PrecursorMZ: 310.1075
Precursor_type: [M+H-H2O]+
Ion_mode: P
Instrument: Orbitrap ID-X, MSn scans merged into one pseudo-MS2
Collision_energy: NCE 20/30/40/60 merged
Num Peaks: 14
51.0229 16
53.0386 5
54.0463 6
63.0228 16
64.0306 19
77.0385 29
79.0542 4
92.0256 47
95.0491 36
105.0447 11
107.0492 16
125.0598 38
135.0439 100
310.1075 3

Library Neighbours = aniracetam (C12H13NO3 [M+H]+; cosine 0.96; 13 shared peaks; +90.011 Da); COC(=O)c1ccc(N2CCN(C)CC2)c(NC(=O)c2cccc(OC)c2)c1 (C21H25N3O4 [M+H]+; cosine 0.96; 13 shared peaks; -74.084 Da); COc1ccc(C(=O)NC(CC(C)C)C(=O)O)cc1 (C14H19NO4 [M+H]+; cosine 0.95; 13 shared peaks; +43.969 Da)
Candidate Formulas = C18H17NO5 (+0.4 ppm), C11H23ClN3O4P (-2.1 ppm), C13H26ClNO2S2 (+4.4 ppm); 25 CHNOPSFCl formulas within 5 ppm
Formula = C18H17NO5
Diagnostic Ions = 135.0439 = methylenedioxybenzyl or methoxybenzoyl; 77.0385 = phenyl
Groups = amide; alcohol; methoxy; benzene ring; furan
Smiles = COc1cccc(C(=O)NCC(O)c2ccc(-c3ccco3)o2)c1
